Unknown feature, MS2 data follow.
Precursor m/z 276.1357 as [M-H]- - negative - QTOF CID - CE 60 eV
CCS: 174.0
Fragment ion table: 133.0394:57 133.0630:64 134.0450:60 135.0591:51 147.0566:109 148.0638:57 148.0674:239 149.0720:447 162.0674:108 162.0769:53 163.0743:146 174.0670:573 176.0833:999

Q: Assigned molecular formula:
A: C14H19N3O3
Q: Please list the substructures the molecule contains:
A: carboxylic acid; methoxy; aniline nitrogen; pyrrolidine; pyrimidine
Q: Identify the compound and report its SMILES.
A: COc1c(C)nc(C2CC2)nc1N1CCC(C(=O)O)C1
